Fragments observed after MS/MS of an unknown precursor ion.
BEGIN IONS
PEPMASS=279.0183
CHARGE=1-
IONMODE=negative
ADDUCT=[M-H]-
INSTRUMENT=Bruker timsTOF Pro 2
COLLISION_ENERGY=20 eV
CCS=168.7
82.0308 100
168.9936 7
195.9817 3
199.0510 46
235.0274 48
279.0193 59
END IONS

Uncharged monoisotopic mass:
280.0251
Label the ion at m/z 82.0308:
C4H4NO-
Neutral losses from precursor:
CO2 (carbon dioxide) to 235.0274
Proposed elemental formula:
C12H9ClN2O4
What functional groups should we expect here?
carboxylic acid, amide, benzene ring, aryl chloride
Predicted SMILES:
Cc1cc(C(=O)Nc2cc(Cl)cc(C(=O)O)c2)no1
